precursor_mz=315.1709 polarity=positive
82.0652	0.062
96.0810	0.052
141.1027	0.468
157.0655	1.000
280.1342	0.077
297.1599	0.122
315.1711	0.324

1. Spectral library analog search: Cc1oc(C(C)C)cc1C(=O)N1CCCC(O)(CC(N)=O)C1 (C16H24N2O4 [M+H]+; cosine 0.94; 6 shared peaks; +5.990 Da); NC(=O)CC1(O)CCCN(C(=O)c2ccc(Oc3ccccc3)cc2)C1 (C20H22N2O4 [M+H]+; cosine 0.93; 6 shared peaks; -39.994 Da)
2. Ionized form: [M+H]+
3. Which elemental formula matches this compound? C18H22N2O3
4. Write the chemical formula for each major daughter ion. 297.1599 C18H21N2O2+, 280.1342 C18H18NO2+, 157.0655 C11H9O+, 141.1027 C7H13N2O+, 96.0810 C6H10N+, 82.0652 C5H8N+
5. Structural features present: amide; alcohol; benzene ring; piperidine
6. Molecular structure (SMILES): C1=Cc2ccc(C(=O)N3CCCC(O)(CC(N)=O)C3)cc2CC1
7. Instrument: Bruker timsTOF Pro 2
8. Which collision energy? 20 eV
9. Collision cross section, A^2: 175.3
